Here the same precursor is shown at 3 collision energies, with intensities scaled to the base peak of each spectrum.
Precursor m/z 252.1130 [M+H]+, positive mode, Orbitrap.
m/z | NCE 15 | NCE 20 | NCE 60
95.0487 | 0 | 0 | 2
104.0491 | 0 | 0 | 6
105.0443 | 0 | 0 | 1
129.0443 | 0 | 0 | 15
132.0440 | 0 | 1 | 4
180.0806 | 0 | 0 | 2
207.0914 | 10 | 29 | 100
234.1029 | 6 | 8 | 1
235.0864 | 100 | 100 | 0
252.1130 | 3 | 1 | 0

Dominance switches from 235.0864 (C15H11N2O+) to 207.0914 (C14H11N2+) across the collision energy range.
formula	C15H13N3O
smiles	NC1N=C(c2ccccc2)c2ccccc2NC1=O
